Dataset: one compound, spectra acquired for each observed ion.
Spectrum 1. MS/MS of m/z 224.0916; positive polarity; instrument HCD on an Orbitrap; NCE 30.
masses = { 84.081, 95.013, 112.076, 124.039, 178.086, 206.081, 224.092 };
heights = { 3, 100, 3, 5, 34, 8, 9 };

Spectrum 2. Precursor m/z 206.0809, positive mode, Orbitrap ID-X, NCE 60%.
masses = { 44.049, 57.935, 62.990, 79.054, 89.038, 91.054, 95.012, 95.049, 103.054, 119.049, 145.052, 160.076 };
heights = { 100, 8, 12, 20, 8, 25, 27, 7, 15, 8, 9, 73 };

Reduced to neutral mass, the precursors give 223.0843 from 224.0916 as [M+H]+; 223.0842 from 206.0809 as [M+H-H2O]+.
formula	C11H13NO4
fragments	from the [M+H-H2O]+ precursor, 160.076 C10H10NO+; 145.052 C9H7NO+; 95.012 C5H3O2+; 79.054 C6H7+; 44.049 C2H6N+
smiles	O=C(O)C1CCN(C(=O)c2ccco2)CC1
